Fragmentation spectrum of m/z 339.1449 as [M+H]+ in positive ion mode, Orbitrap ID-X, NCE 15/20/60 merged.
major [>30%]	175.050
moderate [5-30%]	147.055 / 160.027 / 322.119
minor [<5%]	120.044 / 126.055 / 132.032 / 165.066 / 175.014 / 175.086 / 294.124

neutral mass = 338.1379
precursor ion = C18H19N4O3+
fragments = 322.119 C18H16N3O3+; 294.124 C17H16N3O2+; 175.050 C9H7N2O2+; 160.027 C8H4N2O2+; 147.055 C8H7N2O+; 132.032 C7H4N2O+
formula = C18H18N4O3
groups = amide; methoxy; benzene ring; pyridine; pyrazole
smiles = c12cc(OC)ccn1ncc2C(=O)NC(Cc1ccccc1)C(N)=O
